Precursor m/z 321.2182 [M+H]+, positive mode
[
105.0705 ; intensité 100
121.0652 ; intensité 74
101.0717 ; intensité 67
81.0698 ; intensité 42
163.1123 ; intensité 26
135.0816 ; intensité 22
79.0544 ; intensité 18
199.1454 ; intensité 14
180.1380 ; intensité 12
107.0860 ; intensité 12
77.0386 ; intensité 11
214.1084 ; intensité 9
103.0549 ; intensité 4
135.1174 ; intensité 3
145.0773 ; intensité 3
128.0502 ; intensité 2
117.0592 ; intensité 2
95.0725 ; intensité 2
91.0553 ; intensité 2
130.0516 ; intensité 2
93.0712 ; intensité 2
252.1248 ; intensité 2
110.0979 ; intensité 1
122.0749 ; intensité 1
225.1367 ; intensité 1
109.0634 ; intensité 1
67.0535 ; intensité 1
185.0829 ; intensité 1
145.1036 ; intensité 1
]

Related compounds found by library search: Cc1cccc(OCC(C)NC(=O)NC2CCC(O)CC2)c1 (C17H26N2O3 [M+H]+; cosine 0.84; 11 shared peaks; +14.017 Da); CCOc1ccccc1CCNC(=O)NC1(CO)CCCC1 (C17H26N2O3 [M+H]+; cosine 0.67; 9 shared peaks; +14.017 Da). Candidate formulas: C11H28N8OS (+0.8 ppm), C18H28N2O3 (+2.9 ppm), C12H29N6O2P (+6.1 ppm), C23H28O (-9.7 ppm); 15 CHNOPSFCl formulas within 10 ppm. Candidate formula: C18H28N2O3. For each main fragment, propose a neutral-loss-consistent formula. 163.1123 C11H15O+; 121.0652 C8H9O+; 105.0705 C8H9+; 101.0717 C4H9N2O+; 81.0698 C6H9+. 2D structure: C1CC(O)CCC1NC(=O)NC(C)COc1c(C)cccc1C. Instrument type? Bruker timsTOF Pro 2. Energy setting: 40 eV. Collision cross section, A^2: 185.7.
